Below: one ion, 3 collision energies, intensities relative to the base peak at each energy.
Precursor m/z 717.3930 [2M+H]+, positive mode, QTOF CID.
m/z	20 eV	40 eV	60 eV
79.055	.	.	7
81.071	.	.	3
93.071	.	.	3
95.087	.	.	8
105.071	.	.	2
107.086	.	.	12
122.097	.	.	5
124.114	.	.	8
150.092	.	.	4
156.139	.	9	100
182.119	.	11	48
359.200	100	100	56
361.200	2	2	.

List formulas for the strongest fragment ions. 182.119 C10H16NO2+, 156.139 C9H18NO+, 107.086 C8H11+. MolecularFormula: C17H30N2O4S. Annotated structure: COCC1(C2CCC2)CN(C(=O)NCCC2CCS(=O)(=O)CC2)C1.
